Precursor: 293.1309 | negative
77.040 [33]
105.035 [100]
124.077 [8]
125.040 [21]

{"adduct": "[M-H]-", "neutral_mass": "294.1380", "candidate_formulas": "C15H19FN2O3 (+0.7 ppm), C11H18N8S (+2.3 ppm), C23H18 (-9.1 ppm), C8H22N8S2 (-9.2 ppm); 26 CHNOPSFCl formulas within 10 ppm", "formula": "C15H19FN2O3", "groups": "amide; lactam; alcohol; benzene ring; aryl fluoride", "smiles": "CC1(C)NC(=O)CCC1NC(=O)c1ccc(CO)c(F)c1", "instrument": "Bruker timsTOF Pro 2", "collision_energy": "60 eV", "ccs": "172.8"}
